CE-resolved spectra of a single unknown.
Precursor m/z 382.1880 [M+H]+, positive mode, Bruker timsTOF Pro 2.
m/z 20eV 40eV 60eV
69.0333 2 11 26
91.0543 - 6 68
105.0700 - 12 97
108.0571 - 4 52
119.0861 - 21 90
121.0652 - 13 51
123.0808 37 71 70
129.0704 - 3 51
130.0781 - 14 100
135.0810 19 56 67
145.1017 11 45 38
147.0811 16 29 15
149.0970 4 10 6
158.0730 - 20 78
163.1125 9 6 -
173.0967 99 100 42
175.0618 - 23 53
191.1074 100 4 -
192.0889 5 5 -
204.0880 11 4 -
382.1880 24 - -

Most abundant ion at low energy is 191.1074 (C12H15O2+); at high energy it is 130.0781 (C10H10+).
1. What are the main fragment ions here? 204.0880 C9H10N5O+, 191.1074 C12H15O2+, 175.0618 C8H7N4O+, 173.0967 C12H13O+, 149.0970 C10H13O+, 147.0811 C10H11O+, 145.1017 C11H13+, 135.0810 C9H11O+
2. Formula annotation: C20H23N5O3
3. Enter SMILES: Cc1ccc(CNC(=O)c2nc3nc(C)cc(C)n3n2)c(OC2CCOC2)c1
